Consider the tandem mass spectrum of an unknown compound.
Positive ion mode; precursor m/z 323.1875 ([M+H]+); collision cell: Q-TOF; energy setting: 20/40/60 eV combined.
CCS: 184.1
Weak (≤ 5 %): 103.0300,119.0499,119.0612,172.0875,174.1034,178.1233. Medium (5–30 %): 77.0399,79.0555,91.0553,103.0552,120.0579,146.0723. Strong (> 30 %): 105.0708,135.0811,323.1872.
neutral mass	322.1794
precursor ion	C19H23N4O+
fragments	146.0723 C8H8N3+; 135.0811 C9H11O+; 105.0708 C8H9+
diagnostic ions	91.0553 = benzyl/tropylium, 77.0399 = phenyl
formula	C19H22N4O
rdbe	11
groups	methoxy, tertiary amine, nitrile, benzene ring, pyridine, piperazine
smiles	c1cc(CCN2CCN(c3cc(C#N)ccn3)CC2)ccc1OC
